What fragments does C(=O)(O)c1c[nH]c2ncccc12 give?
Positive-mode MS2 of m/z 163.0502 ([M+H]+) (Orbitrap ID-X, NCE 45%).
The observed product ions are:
# Ion m/z|abundance
65.038|7
90.034|7
92.049|21
107.060|3
108.044|6
117.045|36
118.052|10
119.060|100
135.055|7
145.040|18
163.050|31
